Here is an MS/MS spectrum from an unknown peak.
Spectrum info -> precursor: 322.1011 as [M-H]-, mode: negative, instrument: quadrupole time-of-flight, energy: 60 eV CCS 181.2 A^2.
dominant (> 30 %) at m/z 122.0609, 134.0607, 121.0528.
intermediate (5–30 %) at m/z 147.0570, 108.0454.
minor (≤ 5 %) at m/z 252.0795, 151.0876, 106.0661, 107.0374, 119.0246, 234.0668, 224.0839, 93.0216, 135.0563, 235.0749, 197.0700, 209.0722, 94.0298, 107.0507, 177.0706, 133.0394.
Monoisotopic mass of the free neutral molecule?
323.1081
Annotated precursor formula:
C15H14F2N3O3-
Product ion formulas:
151.0876 C8H11N2O-; 134.0607 C8H8NO-; 122.0609 C7H8NO-; 121.0528 C7H7NO-; 108.0454 C6H6NO-; 107.0374 C6H5NO-; 106.0661 C7H8N-
Determine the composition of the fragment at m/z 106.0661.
C7H8N-
To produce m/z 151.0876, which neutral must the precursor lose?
C7H3F2NO2
Q: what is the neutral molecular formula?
C15H15F2N3O3
Rings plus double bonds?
9
Which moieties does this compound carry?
amide; pyridine
Structure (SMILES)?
Cc1c[nH]c(CNC(=O)c2ccc(OC(F)F)cn2)c(C)c1=O
Compound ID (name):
5-(difluoromethoxy)-N-[(3,5-dimethyl-4-oxo-1,4-dihydropyridin-2-yl)methyl]pyridine-2-carboxamide
